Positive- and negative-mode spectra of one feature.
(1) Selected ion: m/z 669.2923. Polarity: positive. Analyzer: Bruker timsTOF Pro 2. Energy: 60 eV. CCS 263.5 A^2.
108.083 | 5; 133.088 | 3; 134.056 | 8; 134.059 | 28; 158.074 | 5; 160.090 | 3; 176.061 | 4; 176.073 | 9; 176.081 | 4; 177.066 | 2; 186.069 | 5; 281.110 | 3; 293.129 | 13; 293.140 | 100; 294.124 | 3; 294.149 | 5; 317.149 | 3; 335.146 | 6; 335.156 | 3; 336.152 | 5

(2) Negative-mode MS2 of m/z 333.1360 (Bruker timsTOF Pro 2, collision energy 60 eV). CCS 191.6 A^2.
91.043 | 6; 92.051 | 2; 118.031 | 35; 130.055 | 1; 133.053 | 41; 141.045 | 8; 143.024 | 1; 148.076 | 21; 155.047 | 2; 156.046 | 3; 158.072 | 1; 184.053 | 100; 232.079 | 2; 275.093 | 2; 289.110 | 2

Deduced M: 334.1425 from 669.2923 as [2M+H]+, 334.1433 from 333.1360 as [M-H]-.
formula	C19H18N4O2
fragments	from the [M-H]- precursor, 184.053 C10H6N3O-; 148.076 C9H10NO-; 141.045 C9H5N2-; 118.031 C7H4NO-; 91.043 C6H5N-
smiles	CC(=O)N(C)c1ccc(C(=O)Nc2ccc(-c3cc[nH]n3)cc2)cc1
